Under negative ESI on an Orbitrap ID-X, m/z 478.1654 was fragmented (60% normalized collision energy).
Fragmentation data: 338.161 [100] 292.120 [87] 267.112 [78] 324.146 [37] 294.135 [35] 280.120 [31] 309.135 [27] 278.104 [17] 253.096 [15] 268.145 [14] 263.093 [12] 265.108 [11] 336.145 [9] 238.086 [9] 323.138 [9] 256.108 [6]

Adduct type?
[M-H]-
Molecular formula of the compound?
C25H26ClN5O3
Structure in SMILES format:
Cc1cc(N2CCOCC2)cc2[nH]c(-c3c(NCC(O)c4cccc(Cl)c4)cc[nH]c3=O)nc12
